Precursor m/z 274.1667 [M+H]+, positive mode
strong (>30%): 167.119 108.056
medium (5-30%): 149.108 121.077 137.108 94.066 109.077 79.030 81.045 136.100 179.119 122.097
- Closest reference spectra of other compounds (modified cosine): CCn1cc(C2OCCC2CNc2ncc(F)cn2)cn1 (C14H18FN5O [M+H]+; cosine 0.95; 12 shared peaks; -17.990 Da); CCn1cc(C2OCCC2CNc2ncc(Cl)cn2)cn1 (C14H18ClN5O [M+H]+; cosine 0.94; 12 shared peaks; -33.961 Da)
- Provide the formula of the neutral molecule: C14H19N5O
- Assign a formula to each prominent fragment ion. 167.119 C9H15N2O+, 149.108 C9H13N2+, 137.108 C8H13N2+, 121.077 C7H9N2+, 108.056 C5H6N3+
- Tentative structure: CCn1cc(C2OCCC2CNc2cnccn2)cn1
- Compound: rac-N-{[(2R,3S)-2-(1-ethyl-1H-pyrazol-4-yl)oxolan-3-yl]methyl}pyrazin-2-amine
- Instrument: Bruker timsTOF Pro 2
- Energy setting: 40 eV
- Collision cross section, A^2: 164.1
